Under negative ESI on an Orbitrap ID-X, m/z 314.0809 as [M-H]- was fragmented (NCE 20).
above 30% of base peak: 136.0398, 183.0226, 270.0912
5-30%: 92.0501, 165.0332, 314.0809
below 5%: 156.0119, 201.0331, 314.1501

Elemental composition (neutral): C12H17N3O5S. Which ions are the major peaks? 270.0912 C11H16N3O3S-, 201.0331 C7H9N2O3S-, 183.0226 C7H7N2O2S-, 165.0332 C4H9N2O3S-, 136.0398 C7H6NO2-, 92.0501 C6H6N-. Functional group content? carboxylic acid; sulfonamide; pyridine; morpholine. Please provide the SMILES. O=C(O)c1cccc(CCNS(=O)(=O)N2CCOCC2)n1.
